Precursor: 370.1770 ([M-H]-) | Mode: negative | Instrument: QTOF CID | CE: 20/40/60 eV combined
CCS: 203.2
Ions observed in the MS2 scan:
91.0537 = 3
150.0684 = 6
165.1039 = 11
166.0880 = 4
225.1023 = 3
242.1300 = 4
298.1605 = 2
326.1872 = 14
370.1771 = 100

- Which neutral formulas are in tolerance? C10H23F2N9O4 (+0.5 ppm), C20H25N3O4 (-0.6 ppm), C15H28F3N3O2S (-3.1 ppm), C17H32ClF2NOS (-5.0 ppm), C12H26FN5O7 (+7.1 ppm); 59 CHNOPSFCl formulas within 10 ppm
- What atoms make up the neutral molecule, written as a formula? C20H25N3O4
- Major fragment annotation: 326.1872 C19H24N3O2-, 242.1300 C14H16N3O-, 166.0880 C9H12NO2-, 165.1039 C9H13N2O-, 150.0684 C7H8N3O-
- SMILES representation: Cc1c(C(=O)N(Cc2ccccc2)C(C)C(=O)O)cnn1C1CCOCC1
